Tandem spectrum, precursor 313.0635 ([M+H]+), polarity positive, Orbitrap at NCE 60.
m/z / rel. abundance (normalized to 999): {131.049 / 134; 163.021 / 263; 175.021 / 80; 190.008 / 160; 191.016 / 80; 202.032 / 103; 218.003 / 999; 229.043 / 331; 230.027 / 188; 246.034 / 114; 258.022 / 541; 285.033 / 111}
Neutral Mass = 312.0569
Precursor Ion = C16H13N2O3S+
Fragments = 285.033 C14H9N2O3S+, 258.022 C13H8NO3S+, 230.027 C12H8NO2S+, 202.032 C11H8NOS+, 131.049 C9H7O+
Neutral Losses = C2H4 (ethylene) to 285.033
Formula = C16H12N2O3S
Rdbe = 12
Groups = nitrile; benzene ring; thiazole
Smiles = c1cc(OCC)cc2oc(=O)c(-c3csc(CC#N)n3)cc12
